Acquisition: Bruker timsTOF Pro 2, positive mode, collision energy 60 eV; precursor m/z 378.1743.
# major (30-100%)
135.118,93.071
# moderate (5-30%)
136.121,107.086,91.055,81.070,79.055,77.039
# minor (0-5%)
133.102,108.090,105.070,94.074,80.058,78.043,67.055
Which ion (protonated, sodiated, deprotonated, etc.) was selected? [M+H]+
Candidate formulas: C20H27NO4S (+2.5 ppm), C16H26F2N3O3P (-2.5 ppm), C18H24FN5OS (-4.1 ppm), C16H29FN3O2PS (-8.5 ppm); 75 CHNOPSFCl formulas within 10 ppm
Which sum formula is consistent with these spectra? C20H27NO4S
Q: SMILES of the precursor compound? CC(Oc1ccc(S(C)(=O)=O)cc1)C(=O)NC12CC3CC(CC(C3)C1)C2
